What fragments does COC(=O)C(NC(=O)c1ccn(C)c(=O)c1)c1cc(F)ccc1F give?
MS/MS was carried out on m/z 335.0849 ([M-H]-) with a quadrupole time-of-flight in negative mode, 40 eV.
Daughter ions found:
|m/e|Abund|annotation|
|:-:|:-:|:-:|
|108.045|7|C6H6NO-|
|147.057|5|C8H7N2O-|
|176.032|7||
|196.045|23||
|217.036|3||
|224.039|100||
|239.063|15|C14H8FN2O-|
|240.034|5|C13H5FN2O2-|
|243.038|3|C13H5F2N2O-|
|244.045|7||
|255.056|3|C14H8FN2O2-|
|259.069|12|C14H9F2N2O-|
